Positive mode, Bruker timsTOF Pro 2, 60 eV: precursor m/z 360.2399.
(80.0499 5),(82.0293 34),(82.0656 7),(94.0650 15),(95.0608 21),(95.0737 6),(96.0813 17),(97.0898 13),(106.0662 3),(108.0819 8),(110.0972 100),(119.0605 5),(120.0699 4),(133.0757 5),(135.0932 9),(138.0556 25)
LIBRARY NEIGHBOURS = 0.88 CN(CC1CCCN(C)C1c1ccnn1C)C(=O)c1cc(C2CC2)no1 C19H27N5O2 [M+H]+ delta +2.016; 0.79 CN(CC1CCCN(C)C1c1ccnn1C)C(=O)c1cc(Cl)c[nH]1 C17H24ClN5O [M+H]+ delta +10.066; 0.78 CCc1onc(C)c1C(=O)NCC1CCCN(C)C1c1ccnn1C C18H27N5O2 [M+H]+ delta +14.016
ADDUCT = [M+H]+
NEUTRAL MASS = 359.2321
CANDIDATE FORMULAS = C19H29N5O2 (+1.4 ppm), C14H29F4N5O (+5.0 ppm), C18H33NO6 (+5.1 ppm), C17H28F3N5 (+8.2 ppm), C14H27F2N9 (-8.7 ppm); 20 CHNOPSFCl formulas within 10 ppm
FORMULA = C19H29N5O2
RDBE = 8
SMILES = CCc1onc(C)c1C(=O)N(C)CC1CCCN(C)C1c1ccnn1C
